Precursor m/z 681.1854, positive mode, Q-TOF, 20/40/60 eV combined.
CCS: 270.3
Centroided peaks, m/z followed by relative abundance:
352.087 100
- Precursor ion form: [2M+Na]+
- Formula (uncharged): C17H13F2N3O2
